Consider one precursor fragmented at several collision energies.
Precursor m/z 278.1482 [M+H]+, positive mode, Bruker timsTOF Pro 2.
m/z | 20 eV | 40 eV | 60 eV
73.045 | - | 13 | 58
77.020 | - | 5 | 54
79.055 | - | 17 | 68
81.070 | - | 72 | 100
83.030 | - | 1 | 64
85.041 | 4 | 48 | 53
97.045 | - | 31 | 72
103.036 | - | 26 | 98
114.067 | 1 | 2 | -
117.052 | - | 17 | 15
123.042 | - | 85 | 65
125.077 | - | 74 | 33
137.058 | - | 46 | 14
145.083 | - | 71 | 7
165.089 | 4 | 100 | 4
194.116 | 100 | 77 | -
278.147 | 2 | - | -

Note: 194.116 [C9H15F3N+] is the top peak at low CE, replaced by 81.070 [C6H9+] once the energy is high.
Give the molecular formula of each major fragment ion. 194.116 C9H15F3N+, 165.089 C8H12F3+, 145.083 C8H11F2+, 137.058 C6H8F3+, 125.077 C8H10F+, 123.042 C5H6F3+, 117.052 C6H7F2+, 103.036 C5H5F2+. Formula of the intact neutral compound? C12H18F3N3O. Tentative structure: N(Cc1nc(C)no1)C1CCCCC1CC(F)(F)F.
